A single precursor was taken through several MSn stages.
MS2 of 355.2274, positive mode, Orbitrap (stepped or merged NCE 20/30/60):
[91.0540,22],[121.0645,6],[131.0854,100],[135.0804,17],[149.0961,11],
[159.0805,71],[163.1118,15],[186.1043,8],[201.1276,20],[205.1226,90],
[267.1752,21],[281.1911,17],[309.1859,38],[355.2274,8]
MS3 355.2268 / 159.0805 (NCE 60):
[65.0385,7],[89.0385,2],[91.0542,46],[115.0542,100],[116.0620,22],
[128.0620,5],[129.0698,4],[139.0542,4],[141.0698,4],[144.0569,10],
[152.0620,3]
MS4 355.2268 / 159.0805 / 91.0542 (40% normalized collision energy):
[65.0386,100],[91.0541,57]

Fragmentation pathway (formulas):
C23H31O3+, minus C12H20O2 gives C11H11O+, minus C4H4O gives C7H7+
{"adduct": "[M+H]+", "formula": "C23H30O3", "smiles": "CCOC(=O)C=C(C)C=CC=C(C)C=Cc1c(C)cc(OC)c(C)c1C", "name": "etretinate"}
